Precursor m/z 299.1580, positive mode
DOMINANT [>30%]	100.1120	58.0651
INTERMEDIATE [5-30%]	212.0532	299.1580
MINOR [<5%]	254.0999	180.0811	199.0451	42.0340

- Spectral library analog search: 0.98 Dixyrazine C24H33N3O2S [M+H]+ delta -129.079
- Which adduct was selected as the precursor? [M+H]+
- If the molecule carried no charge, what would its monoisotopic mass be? 298.1504
- Which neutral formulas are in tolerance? C13H25F2O3P (-0.7 ppm), C18H22N2S (+1.2 ppm), C17H24ClFO (+2.5 ppm), C15H20F2N2O2 (+4.8 ppm); 14 CHNOPSFCl formulas within 5 ppm
- Composition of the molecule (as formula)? C18H22N2S
- Note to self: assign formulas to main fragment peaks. 212.0532 C13H10NS+, 100.1120 C6H14N+, 58.0651 C3H8N+
- Class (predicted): Organoheterocyclic compounds > Benzothiazines > Phenothiazines
- What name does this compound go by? trimeprazine
- SMILES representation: CC(CN(C)C)CN1c2ccccc2Sc2ccccc21
- MS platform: Orbitrap ID-X
- Energy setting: NCE 30%
